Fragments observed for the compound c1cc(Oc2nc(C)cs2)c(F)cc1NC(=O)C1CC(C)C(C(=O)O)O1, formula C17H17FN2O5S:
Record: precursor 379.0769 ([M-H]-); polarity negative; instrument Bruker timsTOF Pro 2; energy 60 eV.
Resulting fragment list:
30-100%: 98.0075 [C4H4NS-],152.0155 [C7H3FNO2-]
5-30%: 104.0144 [C6H2NO-],114.0015 [C4H4NOS-],124.0199 [C6H3FNO-]
0-5%: 76.0195 [C5H2N-],116.0133 [C7H2NO-],125.0277,136.0196,179.0381
Ion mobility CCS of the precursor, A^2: 192.6
